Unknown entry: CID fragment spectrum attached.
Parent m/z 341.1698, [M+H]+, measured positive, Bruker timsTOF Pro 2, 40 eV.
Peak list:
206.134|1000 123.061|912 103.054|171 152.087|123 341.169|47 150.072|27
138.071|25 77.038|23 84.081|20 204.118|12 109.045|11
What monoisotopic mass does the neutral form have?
340.1621
What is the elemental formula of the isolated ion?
C17H26FN2O2S+
Dominant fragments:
206.134 C13H17FN+; 123.061 C8H8F+; 103.054 C8H7+
m/z 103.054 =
C8H7+
To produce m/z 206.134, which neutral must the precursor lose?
C4H9NO2S
Notable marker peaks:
77.038 = phenyl
Composition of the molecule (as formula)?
C17H25FN2O2S
Calculate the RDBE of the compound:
6
Groups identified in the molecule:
tertiary amine, benzene ring, piperidine, aryl fluoride
What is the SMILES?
C1CC(N2CCS(=O)(=O)CC2)CCN1CCc1ccccc1F
So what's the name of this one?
4-{1-[2-(2-fluorophenyl)ethyl]piperidin-4-yl}-1lambda6-thiomorpholine-1,1-dione
